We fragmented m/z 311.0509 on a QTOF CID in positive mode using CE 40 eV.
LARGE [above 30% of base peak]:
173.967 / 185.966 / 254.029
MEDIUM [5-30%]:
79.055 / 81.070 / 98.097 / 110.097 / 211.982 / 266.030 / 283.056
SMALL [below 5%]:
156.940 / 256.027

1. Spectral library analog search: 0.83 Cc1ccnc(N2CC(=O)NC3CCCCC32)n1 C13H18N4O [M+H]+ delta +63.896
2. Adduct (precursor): [M+H]+
3. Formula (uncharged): C12H15BrN4O
4. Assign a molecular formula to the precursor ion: C12H16BrN4O+
5. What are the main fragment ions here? 283.056 C11H16BrN4+; 254.029 C10H13BrN3+; 211.982 C7H7BrN3+; 185.966 C5H5BrN3+; 173.967 C4H5BrN3+; 98.097 C6H12N+; 81.070 C6H9+; 79.055 C6H7+
6. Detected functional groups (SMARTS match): lactam; piperazine; pyrimidine; aryl bromide
7. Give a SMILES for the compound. O=C1CN(c2ncc(Br)cn2)C2CCCCC2N1
